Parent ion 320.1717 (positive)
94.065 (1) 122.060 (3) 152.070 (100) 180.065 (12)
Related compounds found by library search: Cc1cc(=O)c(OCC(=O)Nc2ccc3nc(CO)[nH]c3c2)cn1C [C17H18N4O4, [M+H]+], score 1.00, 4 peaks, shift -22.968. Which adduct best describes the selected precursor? [M+H]+. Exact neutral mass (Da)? 319.1644. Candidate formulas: C15H21N5O3 (-0.1 ppm), C15H29NO2S2 (+1.4 ppm), C11H25F3N3O2P (+2.4 ppm), C10H24F3N5OS (-3.0 ppm), C10H21F4N5O2 (+4.0 ppm); 11 CHNOPSFCl formulas within 5 ppm. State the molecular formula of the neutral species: C15H21N5O3. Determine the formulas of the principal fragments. 180.065 C9H10NO3+, 152.070 C8H10NO2+, 122.060 C7H8NO+. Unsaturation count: 8. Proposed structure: COc1cn(CC(=O)Nc2n[nH]c(CC(C)C)n2)c(C)cc1=O. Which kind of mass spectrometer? Orbitrap ID-X. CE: NCE 60%.
